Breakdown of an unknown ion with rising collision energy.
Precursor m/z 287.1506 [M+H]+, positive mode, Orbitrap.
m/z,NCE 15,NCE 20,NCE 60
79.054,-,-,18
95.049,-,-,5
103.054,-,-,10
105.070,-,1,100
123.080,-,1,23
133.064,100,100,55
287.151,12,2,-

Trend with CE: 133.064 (C9H9O+) dominant early, 105.070 (C8H9+) dominant late.
Main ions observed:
133.064 C9H9O+; 105.070 C8H9+; 103.054 C8H7+
State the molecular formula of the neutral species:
C15H18N4O2
Output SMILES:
Cc1ccc(C)c(C(=O)N2CC(n3cc(CO)nn3)C2)c1
